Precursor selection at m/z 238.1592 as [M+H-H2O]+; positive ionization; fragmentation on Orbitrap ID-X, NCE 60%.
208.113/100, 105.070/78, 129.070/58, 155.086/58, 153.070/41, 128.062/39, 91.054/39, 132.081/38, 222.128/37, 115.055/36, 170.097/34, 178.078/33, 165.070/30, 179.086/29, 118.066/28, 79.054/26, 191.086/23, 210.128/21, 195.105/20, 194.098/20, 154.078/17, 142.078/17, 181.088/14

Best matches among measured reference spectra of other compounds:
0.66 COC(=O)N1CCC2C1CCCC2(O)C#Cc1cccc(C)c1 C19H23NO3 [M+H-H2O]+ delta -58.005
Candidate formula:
C17H21NO
What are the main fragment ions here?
208.113 C15H14N+; 155.086 C12H11+; 153.070 C12H9+; 129.070 C10H9+; 105.070 C8H9+
Best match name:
UNII-3I7Q54OZV9
Compound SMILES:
Cc1cccc(C#CC2(O)CCCC3NCCC32)c1
